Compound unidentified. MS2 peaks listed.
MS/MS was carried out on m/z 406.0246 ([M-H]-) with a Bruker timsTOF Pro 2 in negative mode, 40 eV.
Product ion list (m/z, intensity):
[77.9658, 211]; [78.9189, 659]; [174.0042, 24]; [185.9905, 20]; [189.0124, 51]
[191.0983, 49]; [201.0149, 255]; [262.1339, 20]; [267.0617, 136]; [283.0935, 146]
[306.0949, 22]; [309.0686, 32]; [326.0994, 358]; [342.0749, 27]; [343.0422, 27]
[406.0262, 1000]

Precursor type [M-H]-; M(neutral) = 406.0246 + 1.0073 = 407.0319 Da.
Elemental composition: C14H19BrFN3O3S, +1.0 ppm, RDBE 6.
MS2 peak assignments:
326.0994 C14H17FN3O3S-, loss of hydrogen bromide (BrH)
283.0935 C13H16FN2O2S-, loss of CH2BrNO
267.0617 C12H12FN2O2S-, loss of C2H6BrNO
201.0149 C7H6FN2O2S-, loss of C7H12BrNO
78.9189 Br-, loss of C14H18FN3O3S; bromide
77.9658 NO2S-, loss of C14H18BrFN2O
Substructure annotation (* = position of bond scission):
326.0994 *c1cc(S(N)(=O)=O)cc(F)c1N1CCCC(CCC(N)=O)C1
283.0935 *CCC1CCCN(c2c(*)cc(S(N)(=O)=O)cc2F)C1
267.0617 *CC1CCCN(c2c(*)cc(S(N)(=O)=O)cc2F)C1
77.9658 *S(N)(=O)=O
Top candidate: 3-[1-(2-bromo-6-fluoro-4-sulfamoylphenyl)piperidin-3-yl]propanamide, C14H19BrFN3O3S, SMILES NC(=O)CCC1CCCN(c2c(F)cc(S(N)(=O)=O)cc2Br)C1
